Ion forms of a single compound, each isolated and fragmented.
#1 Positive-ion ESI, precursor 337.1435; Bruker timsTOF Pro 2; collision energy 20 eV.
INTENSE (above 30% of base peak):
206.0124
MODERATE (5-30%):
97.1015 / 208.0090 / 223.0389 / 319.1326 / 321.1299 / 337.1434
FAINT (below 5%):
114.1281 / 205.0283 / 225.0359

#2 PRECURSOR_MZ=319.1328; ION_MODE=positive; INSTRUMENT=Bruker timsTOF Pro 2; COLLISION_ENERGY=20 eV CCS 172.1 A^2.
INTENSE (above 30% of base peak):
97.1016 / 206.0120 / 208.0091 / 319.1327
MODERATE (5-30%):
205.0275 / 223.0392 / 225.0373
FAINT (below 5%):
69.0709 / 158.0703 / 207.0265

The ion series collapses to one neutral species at 336.1362 from 337.1435 as [M+H]+; 336.1361 from 319.1328 as [M+H-H2O]+.
FORMULA	C16H21ClN4O2
FRAGMENTS	from the [M+H-H2O]+ precursor, 223.0392 C9H8ClN4O+; 206.0120 C9H5ClN3O+; 205.0275 C9H6ClN4+; 97.1016 C7H13+
SMILES	CCC(NC(=O)c1cc(Cl)ccc1-n1cncn1)C(O)C(C)C
